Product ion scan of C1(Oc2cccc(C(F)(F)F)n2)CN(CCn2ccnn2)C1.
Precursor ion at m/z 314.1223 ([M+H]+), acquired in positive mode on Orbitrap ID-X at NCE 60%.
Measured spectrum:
ProductMz | Height %
42.0336 | 100.0
55.0539 | 60.4
56.0491 | 39.8
67.0538 | 49.3
68.0491 | 95.2
80.0490 | 68.4
82.0647 | 75.7
94.0647 | 83.7
96.0440 | 29.0
108.0678 | 72.1
121.0755 | 43.3
188.0314 | 62.0
